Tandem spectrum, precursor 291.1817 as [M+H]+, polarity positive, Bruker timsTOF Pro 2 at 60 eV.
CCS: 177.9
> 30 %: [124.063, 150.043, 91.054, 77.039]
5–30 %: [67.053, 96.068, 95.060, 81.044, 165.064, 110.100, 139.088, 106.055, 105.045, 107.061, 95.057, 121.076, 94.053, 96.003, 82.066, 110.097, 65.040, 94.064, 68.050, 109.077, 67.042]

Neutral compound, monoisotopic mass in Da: 290.1743
MolecularFormula: C15H22N4O2
Common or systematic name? 3-{8-azabicyclo[3.2.1]octan-3-yl}-1-(2-methoxy-5-methylpyridin-3-yl)urea
Compound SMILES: O=C(Nc1cc(C)cnc1OC)NC1CC2CCC(C1)N2
